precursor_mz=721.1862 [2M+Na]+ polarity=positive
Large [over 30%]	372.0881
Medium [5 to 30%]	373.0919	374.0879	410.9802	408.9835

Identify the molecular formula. C17H19NO5S
Instrument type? Bruker timsTOF Pro 2
CE: 20 eV
Collision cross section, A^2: 266.7
